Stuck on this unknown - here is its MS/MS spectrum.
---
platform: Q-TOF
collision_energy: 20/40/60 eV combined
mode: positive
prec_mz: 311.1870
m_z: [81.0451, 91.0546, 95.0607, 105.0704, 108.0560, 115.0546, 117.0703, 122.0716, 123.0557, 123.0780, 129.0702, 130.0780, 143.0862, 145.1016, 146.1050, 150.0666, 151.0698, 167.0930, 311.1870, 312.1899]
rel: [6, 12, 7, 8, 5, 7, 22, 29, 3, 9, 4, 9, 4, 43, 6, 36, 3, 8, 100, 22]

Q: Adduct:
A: [M+H]+
Q: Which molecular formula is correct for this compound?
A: C18H22N4O
Q: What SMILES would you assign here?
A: CN(CC(=O)NC1CCCCc2ccccc21)c1cnccn1
